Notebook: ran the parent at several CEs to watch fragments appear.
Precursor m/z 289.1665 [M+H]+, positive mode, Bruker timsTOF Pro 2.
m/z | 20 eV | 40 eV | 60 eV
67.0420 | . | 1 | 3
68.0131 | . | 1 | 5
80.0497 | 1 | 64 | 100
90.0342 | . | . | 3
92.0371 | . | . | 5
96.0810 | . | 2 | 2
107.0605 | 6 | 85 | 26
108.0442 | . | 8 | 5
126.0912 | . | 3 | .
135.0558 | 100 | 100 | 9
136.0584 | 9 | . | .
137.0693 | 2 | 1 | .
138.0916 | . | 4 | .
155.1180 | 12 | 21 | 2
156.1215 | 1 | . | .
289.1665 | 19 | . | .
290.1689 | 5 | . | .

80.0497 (C5H6N+) becomes the base peak at high energy, while 135.0558 (C7H7N2O+) holds that role at low energy.
Q: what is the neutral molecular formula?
C15H20N4O2
Propose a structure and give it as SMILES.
CN1CC2C(CCCN2C(=O)c2c[nH]nc2C2CC2)C1=O
